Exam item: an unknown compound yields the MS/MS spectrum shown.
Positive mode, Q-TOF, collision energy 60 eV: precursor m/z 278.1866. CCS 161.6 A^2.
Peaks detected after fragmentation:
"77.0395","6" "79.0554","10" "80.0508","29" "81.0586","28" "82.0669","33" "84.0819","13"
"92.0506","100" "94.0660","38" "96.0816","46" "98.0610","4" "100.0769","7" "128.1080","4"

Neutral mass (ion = [M+H]+): 278.1866 - 1.0073 = 277.1793 Da.
Mass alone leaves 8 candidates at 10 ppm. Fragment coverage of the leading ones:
C15H23N3O2 +1.1 ppm, 100%
C8H23N9S -1.4 ppm, 62%
C12H24FN3O3 -3.1 ppm, 100%
C8H20FN9O +6.6 ppm, 100%
Tie-break: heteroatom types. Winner C15H23N3O2 (+1.1 ppm, RDBE 6); runner-up C12H24FN3O3 needs more element kinds.
Fragment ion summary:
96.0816 C6H10N+, loss of C9H14N2O2
94.0660 C6H8N+, loss of C9H16N2O2
92.0506 C6H6N+, loss of C9H18N2O2
84.0819 C5H10N+, loss of C10H14N2O2
82.0669 C5H8N+, loss of C10H16N2O2
81.0586 C5H7N+, loss of C10H17N2O2
80.0508 C5H6N+, loss of C10H18N2O2
Substructures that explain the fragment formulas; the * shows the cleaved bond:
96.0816 *CC1CC(*)CN1C
94.0660 *c1ncccc1C
92.0506 *c1ncccc1C
84.0819 *C1CC(*)N(C)C1
So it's COC1CC(CN(C)C(=O)c2ncccc2C)N(C)C1, which fits C15H23N3O2.
